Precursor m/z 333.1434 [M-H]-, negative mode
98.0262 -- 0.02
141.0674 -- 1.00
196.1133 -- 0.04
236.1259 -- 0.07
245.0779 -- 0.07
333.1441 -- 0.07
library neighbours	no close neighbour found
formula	C15H21F3N2O3
fragments	141.0674 C6H9N2O2-
rdbe	5
smiles	CCN(C(=O)CC1CCC(C(F)(F)F)CC1)C1CC(=O)NC1=O
instrument	Bruker timsTOF Pro 2
collision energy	40 eV
ccs	177.1
